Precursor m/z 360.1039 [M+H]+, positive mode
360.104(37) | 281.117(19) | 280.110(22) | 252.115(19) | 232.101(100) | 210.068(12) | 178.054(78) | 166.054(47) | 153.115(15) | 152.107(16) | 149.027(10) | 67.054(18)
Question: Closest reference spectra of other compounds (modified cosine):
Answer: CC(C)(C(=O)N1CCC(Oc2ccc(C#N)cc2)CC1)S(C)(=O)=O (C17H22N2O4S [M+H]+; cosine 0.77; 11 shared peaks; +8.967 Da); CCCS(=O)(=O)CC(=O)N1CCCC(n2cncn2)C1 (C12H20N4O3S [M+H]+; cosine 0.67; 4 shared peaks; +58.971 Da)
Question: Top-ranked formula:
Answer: C16H22ClNO4S
Question: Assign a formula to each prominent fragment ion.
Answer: 232.101 C10H18NO3S+; 178.054 C6H12NO3S+; 166.054 C5H12NO3S+
Question: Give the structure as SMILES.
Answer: CC(C)(C(=O)N1CCC(Oc2ccccc2Cl)CC1)S(C)(=O)=O
Question: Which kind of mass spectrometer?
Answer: Bruker timsTOF Pro 2
Question: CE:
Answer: 20 eV
Question: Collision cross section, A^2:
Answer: 179.8
